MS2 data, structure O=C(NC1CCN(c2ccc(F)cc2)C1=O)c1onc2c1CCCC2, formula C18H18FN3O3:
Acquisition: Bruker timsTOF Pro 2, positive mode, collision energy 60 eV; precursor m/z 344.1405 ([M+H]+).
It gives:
| m/z | rel. int. |
|---|---|
| 124.0562 | 999 |
| 122.0407 | 430 |
| 95.0293 | 337 |
| 135.0482 | 172 |
| 97.0447 | 145 |
| 150.0717 | 124 |
| 80.0135 | 89 |
| 109.0453 | 88 |
| 150.0552 | 79 |
| 130.0655 | 71 |
| 136.0555 | 67 |
Ion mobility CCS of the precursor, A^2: 184.8
